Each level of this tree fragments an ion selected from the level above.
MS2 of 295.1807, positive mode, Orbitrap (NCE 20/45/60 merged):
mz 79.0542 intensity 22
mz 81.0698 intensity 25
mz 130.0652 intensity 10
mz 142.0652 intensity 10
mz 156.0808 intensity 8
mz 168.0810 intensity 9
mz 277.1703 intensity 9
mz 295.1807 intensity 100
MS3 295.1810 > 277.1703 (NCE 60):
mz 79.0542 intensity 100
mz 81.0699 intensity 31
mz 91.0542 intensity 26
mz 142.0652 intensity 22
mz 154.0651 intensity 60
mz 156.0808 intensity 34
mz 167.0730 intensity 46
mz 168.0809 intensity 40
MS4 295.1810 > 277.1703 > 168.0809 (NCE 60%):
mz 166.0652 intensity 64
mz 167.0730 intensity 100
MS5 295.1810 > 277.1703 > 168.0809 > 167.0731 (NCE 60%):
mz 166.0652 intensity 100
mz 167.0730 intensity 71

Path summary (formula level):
C19H23N2O+ -(H2O)-> C19H21N2+ -(C7H11N)-> C12H10N+ -(H)-> C12H9N+
How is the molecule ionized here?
[M+H]+
Formula:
C19H22N2O
Pathway/superclass/class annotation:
Alkaloids > Tryptophan alkaloids
Can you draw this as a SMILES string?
c1cccc2c(C(O)C3CC4CCN3CC4C=C)ccnc12
Occurrence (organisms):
Cinchona calisaya, Cinchona pubescens, Ciliosemina pedunculata, among others
